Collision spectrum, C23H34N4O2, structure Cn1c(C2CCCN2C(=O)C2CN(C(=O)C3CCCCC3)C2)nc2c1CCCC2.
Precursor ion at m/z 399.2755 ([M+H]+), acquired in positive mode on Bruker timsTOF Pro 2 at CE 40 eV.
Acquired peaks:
137.108 (12.4)
153.103 (2.3)
176.132 (2.7)
189.140 (100.0)
203.119 (28.0)
206.166 (2.9)
218.166 (4.6)
260.176 (32.6)
272.177 (16.1)
289.203 (16.5)
290.200 (2.7)
399.277 (71.9)
